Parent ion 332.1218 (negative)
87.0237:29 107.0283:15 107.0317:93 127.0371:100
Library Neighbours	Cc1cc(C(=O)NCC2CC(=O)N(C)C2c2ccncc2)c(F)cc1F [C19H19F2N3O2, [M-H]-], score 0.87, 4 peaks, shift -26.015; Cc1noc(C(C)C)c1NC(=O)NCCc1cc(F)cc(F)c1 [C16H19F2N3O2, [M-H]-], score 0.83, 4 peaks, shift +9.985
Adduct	[M-H]-
Formula	C17H17F2N3O2
Precursor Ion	C17H16F2N3O2-
Fragments	127.0371 C7H5F2-; 107.0283 C7H4F-; 87.0237 C7H3-
Groups	amide, benzene ring, pyridine, aryl fluoride
Smiles	CN(Cc1ccncc1)C(=O)CNC(=O)Cc1ccc(F)c(F)c1
Name	2-(3,4-difluorophenyl)-N-({methyl[(pyridin-4-yl)methyl]carbamoyl}methyl)acetamide
Instrument	Bruker timsTOF Pro 2
Collision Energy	60 eV
Ccs	174.9
